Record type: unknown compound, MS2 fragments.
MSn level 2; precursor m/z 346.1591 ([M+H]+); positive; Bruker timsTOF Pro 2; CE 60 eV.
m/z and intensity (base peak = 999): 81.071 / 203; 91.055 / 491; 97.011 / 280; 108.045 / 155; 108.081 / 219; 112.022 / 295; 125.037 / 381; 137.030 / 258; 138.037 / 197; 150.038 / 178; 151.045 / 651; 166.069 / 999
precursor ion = C18H24N3O2S+
fragments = 166.069 C9H12NS+; 151.045 C8H9NS+; 112.022 C5H6NS+
formula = C18H23N3O2S
smiles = CCN(Cc1nc2c(s1)CC(C)CC2)C(=O)c1cc(OC)ccn1
